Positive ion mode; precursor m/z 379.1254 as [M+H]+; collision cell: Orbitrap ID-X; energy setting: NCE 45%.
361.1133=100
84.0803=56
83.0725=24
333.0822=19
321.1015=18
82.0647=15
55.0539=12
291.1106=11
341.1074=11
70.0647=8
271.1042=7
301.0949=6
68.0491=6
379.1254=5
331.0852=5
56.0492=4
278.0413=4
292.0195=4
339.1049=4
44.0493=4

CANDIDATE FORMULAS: C16H21ClF6O (-1.0 ppm), C12H23ClN8S2 (+1.5 ppm), C17H16F6N2O (+3.8 ppm); 71 CHNOPSFCl formulas within 5 ppm
FORMULA: C17H16F6N2O
NEUTRAL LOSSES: H2O (water) to 361.1133
SMILES: C(O)(c1cc(C(F)(F)F)nc2c(C(F)(F)F)cccc12)C1CCCCN1
NAME: mefloquine
